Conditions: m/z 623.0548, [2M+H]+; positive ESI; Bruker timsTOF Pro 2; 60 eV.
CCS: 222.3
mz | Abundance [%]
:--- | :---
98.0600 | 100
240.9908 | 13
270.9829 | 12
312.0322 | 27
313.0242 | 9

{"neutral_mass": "311.0228", "formula": "C13H11Cl2N3O2", "groups": "lactam; benzene ring; aryl chloride", "smiles": "CN1CC(c2nc(-c3cc(Cl)cc(Cl)c3)no2)CC1=O"}
